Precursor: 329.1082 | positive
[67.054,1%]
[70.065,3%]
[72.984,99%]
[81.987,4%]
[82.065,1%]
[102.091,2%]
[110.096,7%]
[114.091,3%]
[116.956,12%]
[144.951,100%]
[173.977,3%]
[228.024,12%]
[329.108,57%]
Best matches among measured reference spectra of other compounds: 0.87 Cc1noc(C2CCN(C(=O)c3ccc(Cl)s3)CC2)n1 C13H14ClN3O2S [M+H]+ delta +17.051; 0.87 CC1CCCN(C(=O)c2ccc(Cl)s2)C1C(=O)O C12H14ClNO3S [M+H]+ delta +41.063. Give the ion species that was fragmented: [M+H]+. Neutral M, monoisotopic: 328.1012. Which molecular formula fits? C15H21ClN2O2S. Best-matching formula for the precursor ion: C15H22ClN2O2S+. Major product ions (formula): 228.024 C10H11ClNOS+, 144.951 C5H2ClOS+, 116.956 C4H2ClS+, 110.096 C7H12N+, 81.987 C4H2S+. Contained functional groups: amide; methoxy; tertiary amine; piperidine; pyrrolidine; thiophene; aryl chloride. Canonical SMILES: COC1CCN(C2CCN(C(=O)c3ccc(Cl)s3)CC2)C1. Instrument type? Orbitrap ID-X, MSn scans merged into one pseudo-MS2. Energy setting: NCE 20/40/45/60 merged.
